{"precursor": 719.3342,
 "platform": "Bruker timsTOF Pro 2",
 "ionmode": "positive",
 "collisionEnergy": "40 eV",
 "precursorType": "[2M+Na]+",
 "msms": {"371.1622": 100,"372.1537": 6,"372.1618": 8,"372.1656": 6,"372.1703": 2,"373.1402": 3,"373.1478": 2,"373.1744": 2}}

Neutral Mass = 348.1719
Formula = C15H28N2O5S
